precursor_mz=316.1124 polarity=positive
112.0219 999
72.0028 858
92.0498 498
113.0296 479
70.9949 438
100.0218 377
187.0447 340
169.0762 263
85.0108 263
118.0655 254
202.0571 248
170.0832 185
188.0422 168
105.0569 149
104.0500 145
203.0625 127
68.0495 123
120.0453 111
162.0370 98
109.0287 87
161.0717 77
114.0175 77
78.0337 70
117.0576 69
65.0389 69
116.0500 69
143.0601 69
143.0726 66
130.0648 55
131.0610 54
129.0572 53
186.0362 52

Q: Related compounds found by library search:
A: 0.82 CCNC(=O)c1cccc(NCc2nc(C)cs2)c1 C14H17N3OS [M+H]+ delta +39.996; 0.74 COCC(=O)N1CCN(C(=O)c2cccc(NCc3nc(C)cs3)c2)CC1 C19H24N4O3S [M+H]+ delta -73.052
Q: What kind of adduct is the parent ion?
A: [M+H-CH3OH]+
Q: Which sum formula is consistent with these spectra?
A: C17H21N3O3S
Q: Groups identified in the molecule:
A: amide; methoxy; aniline nitrogen; benzene ring; morpholine; thiazole
Q: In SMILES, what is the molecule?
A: COC1CN(C(=O)c2cccc(NCc3nc(C)cs3)c2)CCO1
Q: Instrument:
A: Bruker timsTOF Pro 2
Q: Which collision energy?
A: 60 eV
Q: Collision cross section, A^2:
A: 169.7
